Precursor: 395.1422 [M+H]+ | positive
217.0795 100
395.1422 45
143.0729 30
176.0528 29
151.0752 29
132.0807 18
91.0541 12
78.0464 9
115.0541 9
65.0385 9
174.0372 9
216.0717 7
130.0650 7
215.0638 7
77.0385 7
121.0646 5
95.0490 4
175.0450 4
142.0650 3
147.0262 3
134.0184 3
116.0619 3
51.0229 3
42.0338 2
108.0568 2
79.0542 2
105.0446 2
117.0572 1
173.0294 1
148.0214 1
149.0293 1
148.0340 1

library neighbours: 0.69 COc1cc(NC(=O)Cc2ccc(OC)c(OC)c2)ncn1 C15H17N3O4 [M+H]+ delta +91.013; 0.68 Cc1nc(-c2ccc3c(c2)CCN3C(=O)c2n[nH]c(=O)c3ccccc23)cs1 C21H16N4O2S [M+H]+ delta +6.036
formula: C22H22N2O3S
diagnostic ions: 91.0541 = benzyl/tropylium, 77.0385 = phenyl
smiles: COc1cc(CC(=O)N2CCc3cc(-c4csc(C)n4)ccc32)cc(OC)c1
name: 2-(3,5-DIMETHOXYPHENYL)-1-[5-(2-METHYL-1,3-THIAZOL-4-YL)-2,3-DIHYDRO-1H-INDOL-1-YL]ETHAN-1-ONE
instrument: Orbitrap ID-X, MSn scans merged into one pseudo-MS2
collision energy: stepped or merged NCE 20/40/45/60
